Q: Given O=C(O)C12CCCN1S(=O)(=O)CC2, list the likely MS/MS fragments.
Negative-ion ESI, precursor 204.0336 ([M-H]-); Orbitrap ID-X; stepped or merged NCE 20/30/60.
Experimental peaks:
low [<5%]: [64.9699; 79.9570]
mid [5-30%]: [112.0764; 160.0435; 112.0401]
high [>30%]: [63.9620; 156.0662; 204.0332]
